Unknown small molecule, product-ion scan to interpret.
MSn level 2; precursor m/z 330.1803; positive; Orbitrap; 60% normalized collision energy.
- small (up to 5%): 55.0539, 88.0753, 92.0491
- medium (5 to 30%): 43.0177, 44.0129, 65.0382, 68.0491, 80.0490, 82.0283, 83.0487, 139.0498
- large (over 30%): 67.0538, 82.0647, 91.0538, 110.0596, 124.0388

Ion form [M+H]+; neutral M computed as 330.1803 - 1.0073 = 329.1730.
Note: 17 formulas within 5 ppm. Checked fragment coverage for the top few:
C13H24ClN7O -0.2 ppm, 88%
C12H24N7O2P +0.3 ppm, 100%
C11H20FN9O2 +1.9 ppm, 100%
C18H23N3O3 -2.8 ppm, 100%
C16H22F3N3O +4.6 ppm, 87%
Rather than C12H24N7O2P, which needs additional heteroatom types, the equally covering C18H23N3O3 is selected (-2.8 ppm, RDBE 9).
Product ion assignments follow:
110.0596 C6H8NO+, loss of C12H16N2O2
91.0538 C7H7+, loss of C11H17N3O3; benzyl/tropylium
83.0487 C5H7O+, loss of C13H17N3O2
82.0647 C5H8N+, loss of C13H16N2O3
80.0490 C5H6N+, loss of C13H18N2O3
67.0538 C5H7+, loss of C13H17N3O3
65.0382 C5H5+, loss of C13H19N3O3
44.0129 CH2NO+, loss of C17H22N2O2
43.0177 C2H3O+, loss of C16H21N3O2
The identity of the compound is O=C(NCc1ccccc1)NCC(c1ccco1)N1CCOCC1, formula C18H23N3O3.
